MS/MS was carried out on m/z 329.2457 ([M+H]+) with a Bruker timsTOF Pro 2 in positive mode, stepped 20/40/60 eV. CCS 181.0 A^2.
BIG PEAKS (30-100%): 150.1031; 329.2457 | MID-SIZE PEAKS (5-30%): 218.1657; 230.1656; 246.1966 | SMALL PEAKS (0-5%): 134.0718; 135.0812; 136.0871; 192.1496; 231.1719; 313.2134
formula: C18H28N6
groups: aniline nitrogen, piperidine, pyrimidine
smiles: CC(C)c1cc(N2CCCC(c3nncn3C)C2)nc(C(C)C)n1
name: 4-[3-(4-methyl-4H-1,2,4-triazol-3-yl)piperidin-1-yl]-2,6-bis(propan-2-yl)pyrimidine
